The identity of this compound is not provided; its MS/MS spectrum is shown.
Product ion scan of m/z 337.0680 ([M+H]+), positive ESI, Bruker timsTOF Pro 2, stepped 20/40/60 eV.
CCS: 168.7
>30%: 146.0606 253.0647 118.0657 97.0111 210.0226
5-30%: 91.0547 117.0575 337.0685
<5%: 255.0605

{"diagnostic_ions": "91.0547 = benzyl/tropylium", "formula": "C15H16N2O3S2", "rdbe": "9", "groups": "lactam; sulfonamide; benzene ring; thiophene", "smiles": "CN(Cc1ccsc1)S(=O)(=O)c1ccc2c(c1)C(=O)NCC2", "name": "N-methyl-1-oxo-N-[(thiophen-3-yl)methyl]-1,2,3,4-tetrahydroisoquinoline-7-sulfonamide"}
